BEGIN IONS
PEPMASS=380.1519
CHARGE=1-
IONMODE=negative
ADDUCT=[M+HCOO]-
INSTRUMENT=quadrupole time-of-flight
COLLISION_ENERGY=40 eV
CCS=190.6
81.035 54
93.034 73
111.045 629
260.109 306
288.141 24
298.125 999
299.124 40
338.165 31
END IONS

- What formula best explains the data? C18H22FNO4
- Assigned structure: O=C(NC1CCC(c2cccc(F)c2)C1)C1=CC(O)C(O)C(O)C1
- Proper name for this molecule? (3R,4S,5R)-N-[3-(3-fluorophenyl)cyclopentyl]-3,4,5-trihydroxycyclohex-1-ene-1-carboxamide
